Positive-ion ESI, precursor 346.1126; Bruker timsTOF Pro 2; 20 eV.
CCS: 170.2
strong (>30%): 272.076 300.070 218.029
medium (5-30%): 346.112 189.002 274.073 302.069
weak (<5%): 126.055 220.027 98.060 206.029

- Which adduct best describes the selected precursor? [M+H]+
- Formula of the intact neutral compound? C15H20FNO5S
- Can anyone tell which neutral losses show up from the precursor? C2H6O (ethanol) to 300.070
- Annotation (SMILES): CCOC(=O)C1CCN(S(=O)(=O)c2cc(F)ccc2OC)CC1
